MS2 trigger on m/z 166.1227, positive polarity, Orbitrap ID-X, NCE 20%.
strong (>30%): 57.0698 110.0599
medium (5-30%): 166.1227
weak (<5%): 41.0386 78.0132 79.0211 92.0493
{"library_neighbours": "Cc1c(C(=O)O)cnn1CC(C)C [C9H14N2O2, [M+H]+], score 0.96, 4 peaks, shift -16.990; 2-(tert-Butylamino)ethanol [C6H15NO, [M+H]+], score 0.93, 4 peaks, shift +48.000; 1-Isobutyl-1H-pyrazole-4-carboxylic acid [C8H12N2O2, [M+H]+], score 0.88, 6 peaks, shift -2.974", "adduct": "[M+H]+", "formula": "C10H15NO", "fragments": "110.0599 C6H8NO+, 57.0698 C4H9+", "class": "Benzenoids > Phenol ethers", "name": "2-(2-methylpropoxy)aniline", "smiles": "CC(C)COc1ccccc1N"}
